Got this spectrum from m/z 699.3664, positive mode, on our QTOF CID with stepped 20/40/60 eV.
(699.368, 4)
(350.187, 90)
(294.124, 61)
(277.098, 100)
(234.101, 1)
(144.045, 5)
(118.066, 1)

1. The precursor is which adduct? [2M+H]+
2. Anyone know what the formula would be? C21H23N3O2
3. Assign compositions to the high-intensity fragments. 350.187 C21H24N3O2+, 294.124 C17H16N3O2+, 277.098 C17H13N2O2+, 144.045 C9H6NO+
4. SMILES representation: CC(C)(C)NC(=O)c1cccc(CNC(=O)c2ccc3[nH]ccc3c2)c1
